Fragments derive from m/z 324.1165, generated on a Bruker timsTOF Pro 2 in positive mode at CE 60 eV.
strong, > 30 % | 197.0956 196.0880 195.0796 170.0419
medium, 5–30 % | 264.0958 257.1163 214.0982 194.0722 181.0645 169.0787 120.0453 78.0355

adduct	[M+H]+
candidate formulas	C15H15F2N3O3 (+3.3 ppm), C11H14FN9S (+4.7 ppm), C11H22N3O4PS (+7.3 ppm); 53 CHNOPSFCl formulas within 10 ppm
formula	C15H15F2N3O3
fragments	264.0958 C13H12F2N3O+; 257.1163 C14H15N3O2+
smiles	COC(=O)C1CCn2c(nnc2-c2cccc(OC(F)F)c2)C1
